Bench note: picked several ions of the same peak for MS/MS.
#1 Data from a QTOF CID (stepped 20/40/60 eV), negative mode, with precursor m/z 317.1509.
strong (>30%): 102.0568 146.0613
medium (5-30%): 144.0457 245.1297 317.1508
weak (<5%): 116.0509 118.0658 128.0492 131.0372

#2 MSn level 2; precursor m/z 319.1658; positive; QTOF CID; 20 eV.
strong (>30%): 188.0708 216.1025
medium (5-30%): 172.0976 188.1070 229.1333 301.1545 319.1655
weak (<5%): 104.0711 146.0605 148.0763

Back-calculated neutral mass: 318.1582 from 317.1509 as [M-H]-; 318.1585 from 319.1658 as [M+H]+.
Formula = C17H22N2O4
Fragments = from the [M+H]+ precursor, 301.1545 C17H21N2O3+; 229.1333 C14H17N2O+; 216.1025 C13H14NO2+; 188.0708 C11H10NO2+; 172.0976 C8H14NO3+
Smiles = CN(CCC(=O)O)C(=O)CCCN1C(=O)CCc2ccccc21
